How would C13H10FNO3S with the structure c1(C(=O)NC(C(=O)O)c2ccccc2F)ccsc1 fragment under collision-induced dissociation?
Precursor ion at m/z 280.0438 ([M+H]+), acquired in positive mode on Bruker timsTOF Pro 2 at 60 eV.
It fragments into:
Mass, RA, Ion
110.9909, 100, 
82.9955, 50, C4H3S+
97.0461, 7, C6H6F+
112.9861, 6, 
Ion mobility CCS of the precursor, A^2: 156.0
